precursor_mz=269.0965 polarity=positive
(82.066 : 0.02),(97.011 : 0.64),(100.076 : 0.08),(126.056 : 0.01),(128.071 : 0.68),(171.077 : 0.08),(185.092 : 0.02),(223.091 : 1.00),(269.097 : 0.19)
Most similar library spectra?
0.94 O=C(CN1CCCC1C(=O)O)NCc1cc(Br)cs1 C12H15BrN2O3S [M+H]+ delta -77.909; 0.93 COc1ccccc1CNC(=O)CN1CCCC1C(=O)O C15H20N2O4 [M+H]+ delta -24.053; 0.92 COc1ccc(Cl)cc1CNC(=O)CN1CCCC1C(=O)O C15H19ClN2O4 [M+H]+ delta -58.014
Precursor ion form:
[M+H]+
Q: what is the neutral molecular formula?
C12H16N2O3S
Can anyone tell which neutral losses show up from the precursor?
CH2O2 (formic acid (or H2O + CO)) to 223.091
Which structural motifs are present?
carboxylic acid; amide; tertiary amine; pyrrolidine; thiophene
Molecular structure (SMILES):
O=C(CN1CCCC1C(=O)O)NCc1cccs1
Instrument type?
Bruker timsTOF Pro 2
CE:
20 eV
